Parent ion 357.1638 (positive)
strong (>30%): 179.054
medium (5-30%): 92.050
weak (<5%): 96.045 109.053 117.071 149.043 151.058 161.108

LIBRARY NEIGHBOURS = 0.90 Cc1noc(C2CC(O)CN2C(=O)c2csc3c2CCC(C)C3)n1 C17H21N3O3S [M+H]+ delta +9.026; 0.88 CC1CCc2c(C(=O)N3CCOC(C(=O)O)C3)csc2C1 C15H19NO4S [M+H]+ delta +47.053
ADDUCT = [M+H]+
FORMULA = C20H24N2O2S
FRAGMENTS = 179.054 C10H11OS+; 151.058 C9H11S+; 92.050 C6H6N+
GROUPS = amide, pyridine, pyrrolidine, thiophene
SMILES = CC1CCc2c(C(=O)N3CCC(OCc4ccncc4)C3)csc2C1
INSTRUMENT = Bruker timsTOF Pro 2
COLLISION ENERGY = 40 eV
CCS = 186.3
